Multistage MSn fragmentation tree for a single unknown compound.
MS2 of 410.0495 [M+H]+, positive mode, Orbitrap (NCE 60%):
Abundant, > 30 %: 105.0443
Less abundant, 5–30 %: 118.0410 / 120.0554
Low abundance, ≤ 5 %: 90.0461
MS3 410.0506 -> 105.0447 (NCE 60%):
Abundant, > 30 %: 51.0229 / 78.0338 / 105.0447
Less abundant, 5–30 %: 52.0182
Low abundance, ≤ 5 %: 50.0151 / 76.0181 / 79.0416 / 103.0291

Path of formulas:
C20H17BrN3O2+ -(C14H12BrNO2)-> C6H5N2+
FORMULA: C20H16BrN3O2
SMILES: O=C(NN=Cc1ccncc1)c1ccc(COc2ccccc2Br)cc1
